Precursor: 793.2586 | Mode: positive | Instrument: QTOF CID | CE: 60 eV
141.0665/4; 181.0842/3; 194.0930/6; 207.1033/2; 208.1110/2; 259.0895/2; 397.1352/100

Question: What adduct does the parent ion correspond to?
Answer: [2M+H]+
Question: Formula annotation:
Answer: C17H21FN4O4S
Question: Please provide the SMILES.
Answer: Cc1ccc(F)cc1S(=O)(=O)NC1CCN(c2cc(=O)n(C)c(=O)n2C)C1
